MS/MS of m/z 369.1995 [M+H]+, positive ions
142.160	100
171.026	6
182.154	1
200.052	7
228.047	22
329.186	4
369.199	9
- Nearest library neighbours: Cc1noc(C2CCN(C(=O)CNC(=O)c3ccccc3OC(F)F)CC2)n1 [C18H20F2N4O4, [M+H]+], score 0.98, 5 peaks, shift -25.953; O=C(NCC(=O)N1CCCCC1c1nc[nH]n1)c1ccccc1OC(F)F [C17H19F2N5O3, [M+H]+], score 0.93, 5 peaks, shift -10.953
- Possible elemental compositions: C19H26F2N2O3 (+2.9 ppm), C16H31Cl2FN4 (+3.4 ppm), C27H25F (-4.9 ppm); 52 CHNOPSFCl formulas within 10 ppm
- Which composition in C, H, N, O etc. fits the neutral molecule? C19H26F2N2O3
- What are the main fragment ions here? 228.047 C10H8F2NO3+, 200.052 C9H8F2NO2+, 142.160 C9H20N+
- List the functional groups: amide; benzene ring; piperidine
- SMILES: CC(C)(C)C1CCN(C(=O)CNC(=O)c2ccccc2OC(F)F)CC1
- Instrument: Bruker timsTOF Pro 2
- Collision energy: 20 eV
- CCS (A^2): 190.3
